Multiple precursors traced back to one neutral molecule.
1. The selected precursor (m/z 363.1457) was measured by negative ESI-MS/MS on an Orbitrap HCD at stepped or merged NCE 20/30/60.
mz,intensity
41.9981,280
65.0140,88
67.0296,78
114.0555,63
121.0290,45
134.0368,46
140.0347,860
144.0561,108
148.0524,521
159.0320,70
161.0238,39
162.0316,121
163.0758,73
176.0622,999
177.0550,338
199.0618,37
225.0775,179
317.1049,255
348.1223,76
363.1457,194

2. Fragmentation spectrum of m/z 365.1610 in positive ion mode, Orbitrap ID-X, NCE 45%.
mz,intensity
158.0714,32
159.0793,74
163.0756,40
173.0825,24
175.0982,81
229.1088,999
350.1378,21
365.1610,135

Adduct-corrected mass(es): 364.1530 from 363.1457 as [M-H]-; 364.1537 from 365.1610 as [M+H]+.
Formula:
C20H20N4O3
Top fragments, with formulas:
from the [M+H]+ precursor, 229.1088 C12H13N4O+, 175.0982 C9H11N4+, 163.0756 C10H11O2+, 158.0714 C9H8N3+
What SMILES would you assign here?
COc1ccc2c(c1)CC(C(=O)NCc1ccnc(-n3ccnc3)c1)CO2
